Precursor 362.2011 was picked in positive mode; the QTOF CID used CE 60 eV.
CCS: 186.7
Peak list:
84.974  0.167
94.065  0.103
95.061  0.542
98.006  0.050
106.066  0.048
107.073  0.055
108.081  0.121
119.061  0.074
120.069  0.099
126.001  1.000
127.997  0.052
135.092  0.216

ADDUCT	[M+H]+
FORMULA	C18H27N5OS
GROUPS	amide; tertiary amine; piperidine; pyrazole
SMILES	CCN1CCCC(CN(C)C(=O)c2csnc2C)C1c1cnn(C)c1
